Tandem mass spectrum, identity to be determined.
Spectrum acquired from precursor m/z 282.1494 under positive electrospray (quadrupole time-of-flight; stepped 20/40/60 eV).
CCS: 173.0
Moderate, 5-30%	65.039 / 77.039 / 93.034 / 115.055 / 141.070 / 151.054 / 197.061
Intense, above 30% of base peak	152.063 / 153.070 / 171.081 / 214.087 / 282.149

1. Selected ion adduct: [M+H]+
2. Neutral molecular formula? C18H19NO2
3. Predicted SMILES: c1(C(=O)NC2CCCC2)cccc(Oc2ccccc2)c1
4. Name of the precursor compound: N-cyclopentyl-3-phenoxybenzamide
